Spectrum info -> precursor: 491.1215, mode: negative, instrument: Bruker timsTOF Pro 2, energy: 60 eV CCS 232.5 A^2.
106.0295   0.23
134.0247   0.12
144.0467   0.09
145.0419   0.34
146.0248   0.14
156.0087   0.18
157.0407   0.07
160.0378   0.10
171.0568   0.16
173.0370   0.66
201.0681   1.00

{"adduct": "[2M-H]-", "formula": "C12H10N2O4", "fragments": "201.0681 C11H9N2O2-; 173.0370 C9H5N2O2-; 171.0568 C10H7N2O-; 157.0407 C9H5N2O-; 156.0087 C9H2NO2-; 145.0419 C8H5N2O-", "groups": "carboxylic acid, benzene ring, pyrazole", "smiles": "c12cc(-c3cc(C(=O)O)n[nH]3)ccc1OCCO2", "name": "5-(2,3-dihydro-1,4-benzodioxin-6-yl)-1H-pyrazole-3-carboxylic acid"}
